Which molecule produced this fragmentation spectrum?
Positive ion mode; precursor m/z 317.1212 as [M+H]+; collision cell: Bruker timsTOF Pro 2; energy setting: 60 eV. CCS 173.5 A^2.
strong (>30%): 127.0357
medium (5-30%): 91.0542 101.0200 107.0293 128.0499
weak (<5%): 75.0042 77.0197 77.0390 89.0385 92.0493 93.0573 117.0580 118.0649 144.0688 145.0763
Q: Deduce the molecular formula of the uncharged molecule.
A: C16H14F2N4O
Q: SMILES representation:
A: OCc1cn(-c2ccc(NCc3ccc(F)c(F)c3)cc2)nn1
